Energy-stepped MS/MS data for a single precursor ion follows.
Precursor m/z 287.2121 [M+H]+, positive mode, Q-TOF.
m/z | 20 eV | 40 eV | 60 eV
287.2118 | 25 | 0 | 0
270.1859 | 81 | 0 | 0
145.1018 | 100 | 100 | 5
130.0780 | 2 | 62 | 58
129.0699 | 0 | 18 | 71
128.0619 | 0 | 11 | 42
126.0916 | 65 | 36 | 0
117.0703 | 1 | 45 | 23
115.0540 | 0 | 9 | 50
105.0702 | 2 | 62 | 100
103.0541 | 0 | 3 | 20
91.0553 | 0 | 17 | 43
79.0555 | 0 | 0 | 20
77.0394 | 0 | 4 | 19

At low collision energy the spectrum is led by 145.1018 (C11H13+); at high energy, 105.0702 (C8H9+) takes over.
Neutral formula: C18H26N2O. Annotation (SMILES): Cc1ccccc1C1CC(NC2CCC(=O)NC2(C)C)C1.
